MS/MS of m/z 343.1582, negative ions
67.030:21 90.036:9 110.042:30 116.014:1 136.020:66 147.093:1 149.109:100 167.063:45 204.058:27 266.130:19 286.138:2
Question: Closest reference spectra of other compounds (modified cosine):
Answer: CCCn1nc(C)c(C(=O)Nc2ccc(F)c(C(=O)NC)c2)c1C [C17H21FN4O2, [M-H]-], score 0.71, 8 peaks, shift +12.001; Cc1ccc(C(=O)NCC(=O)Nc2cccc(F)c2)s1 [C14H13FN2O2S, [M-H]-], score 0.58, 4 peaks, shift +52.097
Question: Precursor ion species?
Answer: [M-H]-
Question: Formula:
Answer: C18H21FN4O2
Question: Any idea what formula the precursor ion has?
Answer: C18H20FN4O2-
Question: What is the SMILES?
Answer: CNC(=O)c1cc(NC(=O)c2cnn(C3CCCCC3)c2)ccc1F
Question: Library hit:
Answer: 1-cyclohexyl-N-[4-fluoro-3-(methylcarbamoyl)phenyl]-1H-pyrazole-4-carboxamide
Question: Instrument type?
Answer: Bruker timsTOF Pro 2
Question: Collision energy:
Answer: 40 eV
Question: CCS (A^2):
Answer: 196.6
